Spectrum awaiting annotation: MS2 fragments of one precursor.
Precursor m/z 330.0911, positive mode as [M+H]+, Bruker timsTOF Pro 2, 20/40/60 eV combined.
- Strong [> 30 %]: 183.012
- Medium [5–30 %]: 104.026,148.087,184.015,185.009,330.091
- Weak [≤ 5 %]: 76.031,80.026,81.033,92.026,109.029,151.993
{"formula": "C16H15N3O3S", "groups": "amide, benzene ring, imidazole", "smiles": "Cc1cccc2[nH]c(NC(=O)c3ccccc3S(C)(=O)=O)nc12", "name": "2-methanesulfonyl-N-(4-methyl-1H-1,3-benzodiazol-2-yl)benzamide"}
